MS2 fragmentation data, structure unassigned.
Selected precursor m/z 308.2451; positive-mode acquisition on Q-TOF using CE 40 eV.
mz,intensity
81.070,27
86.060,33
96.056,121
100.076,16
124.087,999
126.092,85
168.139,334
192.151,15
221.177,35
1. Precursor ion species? [M+H]+
2. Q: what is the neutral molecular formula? C16H29N5O
3. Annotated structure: CCn1nc(C)c(CNC2CCCCC2N2CCOCC2)n1
